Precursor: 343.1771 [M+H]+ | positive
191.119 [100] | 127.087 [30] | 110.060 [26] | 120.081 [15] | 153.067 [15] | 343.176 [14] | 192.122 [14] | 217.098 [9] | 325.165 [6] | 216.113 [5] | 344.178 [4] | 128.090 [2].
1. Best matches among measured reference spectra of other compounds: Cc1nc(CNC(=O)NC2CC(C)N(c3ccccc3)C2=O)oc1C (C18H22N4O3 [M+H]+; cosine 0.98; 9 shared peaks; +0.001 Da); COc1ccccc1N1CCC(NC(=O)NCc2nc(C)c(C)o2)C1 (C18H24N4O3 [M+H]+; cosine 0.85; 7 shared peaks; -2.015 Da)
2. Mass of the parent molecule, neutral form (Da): 342.1692
3. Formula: C18H22N4O3
4. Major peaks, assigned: 191.119 C11H15N2O+; 153.067 C7H9N2O2+; 127.087 C6H11N2O+; 120.081 C8H10N+; 110.060 C6H8NO+
5. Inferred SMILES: Cc1ccc(N2CCC(NC(=O)NCc3nc(C)c(C)o3)C2=O)cc1
6. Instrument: Bruker timsTOF Pro 2
7. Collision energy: 20 eV
8. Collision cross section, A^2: 179.8
